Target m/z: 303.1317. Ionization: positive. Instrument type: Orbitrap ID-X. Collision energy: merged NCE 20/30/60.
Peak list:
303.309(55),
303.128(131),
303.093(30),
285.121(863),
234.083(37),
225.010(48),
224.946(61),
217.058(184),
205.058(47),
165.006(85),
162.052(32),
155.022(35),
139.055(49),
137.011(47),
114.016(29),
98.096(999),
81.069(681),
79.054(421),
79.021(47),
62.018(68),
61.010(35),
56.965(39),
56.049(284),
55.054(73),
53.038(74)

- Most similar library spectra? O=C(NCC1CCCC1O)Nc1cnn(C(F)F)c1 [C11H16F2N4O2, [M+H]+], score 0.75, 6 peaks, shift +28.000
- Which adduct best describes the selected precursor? [M+H]+
- neutral_monoisotopic_mass: 302.1242
- Candidate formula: C14H17F3N2O2
- Annotated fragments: 285.121 C14H16F3N2O+, 98.096 C6H12N+, 81.069 C6H9+, 79.054 C6H7+, 56.049 C3H6N+
- Elucidated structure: O=C(NCCC(O)C1CC1)Nc1cccc(C(F)(F)F)c1
